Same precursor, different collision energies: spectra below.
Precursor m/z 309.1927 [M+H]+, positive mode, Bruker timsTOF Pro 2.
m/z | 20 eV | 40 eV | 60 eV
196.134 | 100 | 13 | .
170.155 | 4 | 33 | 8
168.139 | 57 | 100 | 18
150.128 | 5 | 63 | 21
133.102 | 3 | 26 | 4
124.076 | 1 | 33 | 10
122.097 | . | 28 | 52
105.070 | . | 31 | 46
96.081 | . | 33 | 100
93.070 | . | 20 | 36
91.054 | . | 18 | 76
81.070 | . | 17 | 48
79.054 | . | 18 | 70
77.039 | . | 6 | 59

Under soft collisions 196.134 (C11H18NO2+) leads; under hard collisions 96.081 (C6H10N+) leads.
FRAGMENTS	196.134 C11H18NO2+; 170.155 C10H20NO+; 168.139 C10H18NO+; 150.128 C10H16N+; 133.102 C10H13+; 124.076 C7H10NO+; 122.097 C8H12N+; 105.070 C8H9+
FORMULA	C15H24N4O3
SMILES	Cc1nonc1CNC(=O)N1CCCC(CC2CCOC2)C1
